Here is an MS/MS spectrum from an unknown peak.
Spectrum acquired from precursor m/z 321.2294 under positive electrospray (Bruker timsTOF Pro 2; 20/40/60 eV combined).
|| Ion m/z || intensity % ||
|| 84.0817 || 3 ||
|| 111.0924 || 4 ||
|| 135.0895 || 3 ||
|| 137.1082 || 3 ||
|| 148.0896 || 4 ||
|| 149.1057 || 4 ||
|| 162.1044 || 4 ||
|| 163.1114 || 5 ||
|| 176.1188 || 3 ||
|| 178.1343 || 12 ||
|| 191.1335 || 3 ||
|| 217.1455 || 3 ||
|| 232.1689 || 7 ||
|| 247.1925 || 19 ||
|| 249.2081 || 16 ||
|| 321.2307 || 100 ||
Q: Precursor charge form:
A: [M+H]+
Q: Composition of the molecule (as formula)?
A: C17H28N4O2
Q: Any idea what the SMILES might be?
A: CCOC(=O)c1nc(N2CCN(CC)CC2)cc(C(C)(C)C)n1
